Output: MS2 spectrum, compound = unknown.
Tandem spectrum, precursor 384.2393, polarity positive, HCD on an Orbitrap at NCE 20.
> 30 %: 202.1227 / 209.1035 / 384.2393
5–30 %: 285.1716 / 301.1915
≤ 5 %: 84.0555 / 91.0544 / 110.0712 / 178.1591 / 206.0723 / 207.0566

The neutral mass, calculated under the [M+H]+ assumption, is 384.2393 - 1.0073 = 383.2320 Da.
formula_candidates=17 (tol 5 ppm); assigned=C21H29N5O2; error=-0.3 ppm; rdbe=10
Interpretation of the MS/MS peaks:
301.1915 C18H25N2O2+, loss of C3H5N3
209.1035 C9H13N4O2+, loss of C12H17N
202.1227 C13H16NO+, loss of C8H14N4O
Bond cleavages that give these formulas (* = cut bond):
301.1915 *C1CC(OC)CN1C(=O)N1CCC(Cc2ccccc2)CC1
209.1035 *C(=O)N1CC(OC)CC1c1nncn1C
202.1227 *C(=O)N1CCC(Cc2ccccc2)CC1
Our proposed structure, COC1CC(c2nncn2C)N(C(=O)N2CCC(Cc3ccccc3)CC2)C1, matches the formula C21H29N5O2.
